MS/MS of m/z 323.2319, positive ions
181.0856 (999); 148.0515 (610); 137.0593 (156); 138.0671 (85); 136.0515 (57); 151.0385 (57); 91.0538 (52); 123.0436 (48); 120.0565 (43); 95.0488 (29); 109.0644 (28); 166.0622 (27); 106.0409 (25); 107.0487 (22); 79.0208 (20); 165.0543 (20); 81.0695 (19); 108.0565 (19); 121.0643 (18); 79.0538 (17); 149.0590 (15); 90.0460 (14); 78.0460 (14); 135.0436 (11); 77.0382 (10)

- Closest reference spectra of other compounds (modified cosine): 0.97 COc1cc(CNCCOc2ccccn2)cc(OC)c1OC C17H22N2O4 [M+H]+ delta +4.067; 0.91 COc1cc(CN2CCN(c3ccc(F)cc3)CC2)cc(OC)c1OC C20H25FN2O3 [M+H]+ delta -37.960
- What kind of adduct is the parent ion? [M+H]+
- Anyone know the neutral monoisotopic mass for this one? 322.2256
- Best-fit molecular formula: C18H30N2O3
- From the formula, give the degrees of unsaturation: 5
- Annotated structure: CCC(C)N1CCN(Cc2cc(OC)c(OC)c(OC)c2)CC1
- MS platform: Orbitrap ID-X
- CE: NCE 60
